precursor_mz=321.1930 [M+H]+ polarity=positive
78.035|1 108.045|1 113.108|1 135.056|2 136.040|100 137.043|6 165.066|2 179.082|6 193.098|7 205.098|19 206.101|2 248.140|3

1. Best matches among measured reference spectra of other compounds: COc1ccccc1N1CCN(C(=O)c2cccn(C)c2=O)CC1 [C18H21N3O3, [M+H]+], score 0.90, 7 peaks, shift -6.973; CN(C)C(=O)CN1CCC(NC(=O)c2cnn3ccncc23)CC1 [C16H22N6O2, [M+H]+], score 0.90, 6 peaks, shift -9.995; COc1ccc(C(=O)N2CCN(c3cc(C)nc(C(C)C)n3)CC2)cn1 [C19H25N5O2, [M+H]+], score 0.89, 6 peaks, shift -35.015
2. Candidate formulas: C16H24N4O3 (+2.8 ppm), C14H21FN8 (-5.0 ppm), C11H24F4N4O2 (+6.8 ppm); 19 CHNOPSFCl formulas within 10 ppm
3. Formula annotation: C16H24N4O3
4. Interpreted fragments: 205.098 C11H13N2O2+; 193.098 C10H13N2O2+; 136.040 C7H6NO2+
5. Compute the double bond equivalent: 7
6. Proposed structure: CCNC(=O)CN1CCCN(C(=O)c2cccn(C)c2=O)CC1
7. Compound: N-ethyl-2-[4-(1-methyl-2-oxo-1,2-dihydropyridine-3-carbonyl)-1,4-diazepan-1-yl]acetamide
8. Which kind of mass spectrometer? Bruker timsTOF Pro 2
9. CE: 40 eV
10. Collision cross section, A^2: 173.1
